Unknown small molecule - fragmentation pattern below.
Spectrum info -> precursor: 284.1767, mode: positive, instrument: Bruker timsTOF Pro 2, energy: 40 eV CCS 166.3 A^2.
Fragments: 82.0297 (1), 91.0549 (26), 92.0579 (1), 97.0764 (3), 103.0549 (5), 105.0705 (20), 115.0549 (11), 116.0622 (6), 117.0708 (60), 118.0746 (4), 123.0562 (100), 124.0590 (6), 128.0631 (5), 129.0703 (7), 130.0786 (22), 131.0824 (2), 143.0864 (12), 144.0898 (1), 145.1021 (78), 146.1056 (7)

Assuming [M+H]+, subtracting the adduct gives 284.1767 - 1.0073 = 283.1694 Da for the neutral.
Entry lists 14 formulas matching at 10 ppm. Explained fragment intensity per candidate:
C14H22FN3O2 -0.6 ppm, 87%
C7H22FN9S -3.1 ppm, 58%
C17H21N3O +3.4 ppm, 93%
C14H25N3OS -8.5 ppm, 83%
C10H18FN9 +8.8 ppm, 66%
On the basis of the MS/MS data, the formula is C17H21N3O (+3.4 ppm; 9 rings and double bonds).
Working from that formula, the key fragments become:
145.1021 C11H13+, loss of C6H9N3O
130.0786 C10H10+, loss of C7H12N3O
123.0562 C6H7N2O+, loss of C11H15N
117.0708 C9H9+, loss of C8H13N3O
91.0549 C7H7+, loss of C10H15N3O; benzyl/tropylium
Bond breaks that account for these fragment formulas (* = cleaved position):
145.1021 *CC1CCCc2ccccc21
130.0786 *C1CCCc2ccccc21
123.0562 *C(=O)c1cn(C)nc1C
117.0708 *CCCc1ccccc1*
It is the C17H21N3O compound drawn as Cc1nn(C)cc1C(=O)NCC1CCCc2ccccc21.
